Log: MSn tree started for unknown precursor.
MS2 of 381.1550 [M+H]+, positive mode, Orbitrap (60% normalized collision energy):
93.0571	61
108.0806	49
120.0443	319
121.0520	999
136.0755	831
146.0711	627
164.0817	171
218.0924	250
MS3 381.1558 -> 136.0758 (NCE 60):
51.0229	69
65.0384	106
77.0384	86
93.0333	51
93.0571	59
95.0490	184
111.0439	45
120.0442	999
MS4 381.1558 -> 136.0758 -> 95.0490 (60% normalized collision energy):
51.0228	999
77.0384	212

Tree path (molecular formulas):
C20H21N4O4+ -(C12H11N3O3)-> C8H10NO+ -(C2H3N)-> C6H7O+
Q: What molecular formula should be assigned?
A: C20H20N4O4
Q: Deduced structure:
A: COc1ccccc1N1CC(C(=O)N2CCC(=O)Nc3ccncc32)CC1=O
